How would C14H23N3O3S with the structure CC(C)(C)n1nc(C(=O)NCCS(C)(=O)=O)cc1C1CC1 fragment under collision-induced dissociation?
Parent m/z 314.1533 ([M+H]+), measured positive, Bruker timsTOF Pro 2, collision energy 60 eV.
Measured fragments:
**s [over 30%]** 77.039,135.056
**m [5 to 30%]** 78.985,80.049,134.071
**w [up to 5%]** 79.018,79.054
Collision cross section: 174.2
